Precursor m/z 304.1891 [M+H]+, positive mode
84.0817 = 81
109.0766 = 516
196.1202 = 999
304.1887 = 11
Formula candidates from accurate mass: C13H26ClN5O (-2.5 ppm), C14H21N7O (+3.5 ppm), C11H25N7OS (-7.6 ppm), C13H25N3O5 (+7.9 ppm); 15 CHNOPSFCl formulas within 10 ppm
Elemental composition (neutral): C14H21N7O
Determine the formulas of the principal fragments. 196.1202 C8H14N5O+; 109.0766 C6H9N2+; 84.0817 C5H10N+
Give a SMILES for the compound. Cc1n[nH]c(C)c1CN1CCCC(n2cnc(C(N)=O)n2)C1
Instrument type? Bruker timsTOF Pro 2
CE: 20 eV
CCS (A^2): 171.2
